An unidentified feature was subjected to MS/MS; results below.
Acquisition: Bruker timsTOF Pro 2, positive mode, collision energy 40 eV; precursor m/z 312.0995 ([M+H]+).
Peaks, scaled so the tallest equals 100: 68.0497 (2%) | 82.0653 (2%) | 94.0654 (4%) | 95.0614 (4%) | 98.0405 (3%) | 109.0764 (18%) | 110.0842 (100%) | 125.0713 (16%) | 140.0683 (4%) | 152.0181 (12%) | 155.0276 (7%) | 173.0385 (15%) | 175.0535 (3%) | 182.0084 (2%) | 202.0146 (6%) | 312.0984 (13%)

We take [M+H]+, so the intact neutral weighs 312.0995 - 1.0073 = 311.0922 Da.
Elemental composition C11H16F3N3O2S (+2.2 ppm, RDBE 4), picked from 48 formulas within 10 ppm.
Fragment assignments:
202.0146 C5H7F3NO2S+, loss of C6H10N2
173.0385 C6H9N2O2S+, loss of C5H8F3N
155.0276 C6H7N2OS+, loss of C5H10F3NO
140.0683 C5H9F3N+, loss of C6H8N2O2S
110.0842 C6H10N2+, loss of C5H7F3NO2S
109.0764 C6H9N2+, loss of C5H8F3NO2S
94.0654 C6H8N+, loss of C5H9F3N2O2S
Substructure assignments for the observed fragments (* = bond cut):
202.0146 *S(=O)(=O)N1CCCC1C(F)(F)F
173.0385 *S(=O)(=O)c1c(C)nn(C)c1C
140.0683 *N1CCCC1C(F)(F)F
110.0842 *c1c(C)nn(C)c1C
Identified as 1,3,5-trimethyl-4-{[2-(trifluoromethyl)pyrrolidin-1-yl]sulfonyl}-1H-pyrazole (C11H16F3N3O2S); SMILES: FC(F)(F)C1CCCN1S(=O)(=O)c1c(C)nn(C)c1C
Isomers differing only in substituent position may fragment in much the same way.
